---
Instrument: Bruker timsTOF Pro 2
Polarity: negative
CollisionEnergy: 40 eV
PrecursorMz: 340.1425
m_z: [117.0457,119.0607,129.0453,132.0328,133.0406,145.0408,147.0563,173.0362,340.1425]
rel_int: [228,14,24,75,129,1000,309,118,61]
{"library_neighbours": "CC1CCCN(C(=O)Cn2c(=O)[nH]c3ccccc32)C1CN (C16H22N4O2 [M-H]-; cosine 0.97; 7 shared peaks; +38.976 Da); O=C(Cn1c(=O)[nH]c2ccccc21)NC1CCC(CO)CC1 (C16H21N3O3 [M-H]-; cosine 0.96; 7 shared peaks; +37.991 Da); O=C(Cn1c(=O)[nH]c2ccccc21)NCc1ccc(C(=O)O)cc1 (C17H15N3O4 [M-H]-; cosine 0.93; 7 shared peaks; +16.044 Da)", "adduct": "[M-H]-", "neutral_mass": "341.1488", "candidate_formulas": "C14H20FN5O4 (-0.5 ppm), C14H28FNO3S2 (+0.9 ppm), C17H19N5O3 (+2.9 ppm), C9H24ClN9OS (-4.5 ppm), C12H25F2N5S2 (-6.4 ppm); 43 CHNOPSFCl formulas within 10 ppm", "formula": "C17H19N5O3", "groups": "amide, benzene ring, imidazole, pyrazole", "smiles": "C1(NC(=O)Cn2c(=O)[nH]c3ccccc32)CCOC1c1ccnn1C", "name": "N-[(2S,3S)-2-(1-methyl-1H-pyrazol-5-yl)oxolan-3-yl]-2-(2-oxo-2,3-dihydro-1H-1,3-benzodiazol-1-yl)acetamide"}
